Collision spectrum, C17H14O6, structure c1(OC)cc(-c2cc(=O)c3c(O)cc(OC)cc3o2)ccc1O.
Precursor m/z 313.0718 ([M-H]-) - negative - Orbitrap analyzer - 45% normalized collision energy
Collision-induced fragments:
- dominant [over 30%]: 255.029 [C14H7O5-],269.044 [C15H9O5-],283.024 [C15H7O6-],297.040 [C16H9O6-],298.047 [C16H10O6-]
- intermediate [5 to 30%]: 268.037 [C15H8O5-],313.071 [C17H13O6-]
- minor [up to 5%]: 281.045 [C16H9O5-]
